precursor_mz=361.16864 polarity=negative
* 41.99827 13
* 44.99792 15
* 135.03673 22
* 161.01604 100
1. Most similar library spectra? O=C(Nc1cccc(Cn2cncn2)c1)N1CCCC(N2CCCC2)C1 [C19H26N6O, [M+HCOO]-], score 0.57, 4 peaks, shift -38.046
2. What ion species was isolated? [M+HCOO]-
3. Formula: C17H21FN4O
4. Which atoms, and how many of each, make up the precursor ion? C18H22FN4O3-
5. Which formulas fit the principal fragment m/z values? 161.01604 C8H2FN2O-; 135.03673 C7H4FN2-; 41.99827 CNO-
6. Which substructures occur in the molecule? tertiary amine; nitrile; urea; benzene ring; pyrrolidine; aryl fluoride
7. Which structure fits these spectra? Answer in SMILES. N#Cc1cc(NC(=O)N2CCC(CN3CCCC3)C2)ccc1F
8. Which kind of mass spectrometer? Orbitrap ID-X
9. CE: 60% (normalized)
